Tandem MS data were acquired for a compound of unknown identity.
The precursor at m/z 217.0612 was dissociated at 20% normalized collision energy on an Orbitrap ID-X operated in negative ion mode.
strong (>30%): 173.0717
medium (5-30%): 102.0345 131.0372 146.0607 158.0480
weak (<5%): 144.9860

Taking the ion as [M-H]-, the neutral mass is 217.0612 + 1.0073 = 218.0685 Da.
How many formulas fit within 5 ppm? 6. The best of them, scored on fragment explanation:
C8H14ClF3O -0.2 ppm, 0%
C9H12F2N2S -2.1 ppm, 9%
C11H10N2O3 -3.1 ppm, 97%
The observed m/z 173.0717 matches C10H9N2O-, which is contained in C11H10N2O3 and absent from C9H12F2N2S.
On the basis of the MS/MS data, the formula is C11H10N2O3 (-3.1 ppm; 8 rings and double bonds).
So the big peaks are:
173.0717 C10H9N2O-, loss of carbon dioxide (CO2)
158.0480 C9H6N2O-, loss of C2H3O2
Portions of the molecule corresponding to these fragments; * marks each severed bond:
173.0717 *Cc1nn(C)c(=O)c2ccccc12
158.0480 *c1nn(C)c(=O)c2ccccc12
Taken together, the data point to Cn1nc(CC(=O)O)c2ccccc2c1=O (C11H10N2O3).
